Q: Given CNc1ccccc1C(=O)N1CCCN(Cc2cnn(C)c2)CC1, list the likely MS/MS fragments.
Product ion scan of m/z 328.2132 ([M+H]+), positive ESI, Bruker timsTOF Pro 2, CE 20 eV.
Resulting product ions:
SMALL: 202.1345. MEDIUM: 328.2136, 134.0603, 232.1449, 246.1604. LARGE: 95.0609.
CCS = 176.7
